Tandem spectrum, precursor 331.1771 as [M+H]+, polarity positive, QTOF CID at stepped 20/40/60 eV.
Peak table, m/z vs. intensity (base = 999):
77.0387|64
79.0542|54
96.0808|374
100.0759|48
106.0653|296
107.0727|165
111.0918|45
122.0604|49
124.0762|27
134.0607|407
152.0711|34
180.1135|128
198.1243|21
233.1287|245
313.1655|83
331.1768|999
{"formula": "C17H22N4O3", "smiles": "Cc1ccc(CC(=O)N2CCCC(O)(Cc3nc(C)no3)C2)cn1"}
